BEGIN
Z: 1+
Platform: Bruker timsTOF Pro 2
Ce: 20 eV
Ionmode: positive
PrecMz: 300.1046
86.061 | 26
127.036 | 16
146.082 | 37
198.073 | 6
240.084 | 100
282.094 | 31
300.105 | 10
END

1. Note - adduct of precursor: [M+H]+
2. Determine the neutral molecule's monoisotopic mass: 299.0969
3. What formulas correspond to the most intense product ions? 282.094 C14H14F2NO3+; 240.084 C12H12F2NO2+; 146.082 C6H12NO3+; 127.036 C7H5F2+; 86.061 C4H8NO+
4. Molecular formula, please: C14H15F2NO4
5. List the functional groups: carboxylic acid; amide; benzene ring; morpholine; aryl fluoride
6. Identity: 2-{4-[2-(2,3-difluorophenyl)acetyl]morpholin-3-yl}acetic acid
7. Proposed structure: O=C(O)CC1COCCN1C(=O)Cc1cccc(F)c1F
